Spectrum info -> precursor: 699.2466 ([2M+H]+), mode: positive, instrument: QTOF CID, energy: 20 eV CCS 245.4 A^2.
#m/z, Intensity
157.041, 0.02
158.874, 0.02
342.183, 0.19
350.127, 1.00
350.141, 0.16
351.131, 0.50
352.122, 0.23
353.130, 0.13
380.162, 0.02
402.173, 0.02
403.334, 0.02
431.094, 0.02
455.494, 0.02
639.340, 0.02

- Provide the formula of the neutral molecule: C17H20ClN3O3
- IHD? 9
- Top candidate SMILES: CCc1onc(C)c1NC(=O)N1CCC(Oc2ccccc2Cl)C1
- Name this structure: 3-(2-chlorophenoxy)-N-(5-ethyl-3-methyl-1,2-oxazol-4-yl)pyrrolidine-1-carboxamide
